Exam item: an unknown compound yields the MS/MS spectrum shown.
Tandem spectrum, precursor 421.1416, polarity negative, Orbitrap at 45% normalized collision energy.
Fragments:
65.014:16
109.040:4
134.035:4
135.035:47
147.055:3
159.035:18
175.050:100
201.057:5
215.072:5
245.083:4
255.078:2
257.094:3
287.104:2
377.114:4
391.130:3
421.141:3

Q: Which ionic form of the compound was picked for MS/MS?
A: [M-H]-
Q: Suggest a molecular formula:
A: C21H19FN6O3
Q: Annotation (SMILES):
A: OCCNc1nc(NCc2ccc3c(c2)OCO3)nc2c1cnn2-c1ccc(F)cc1
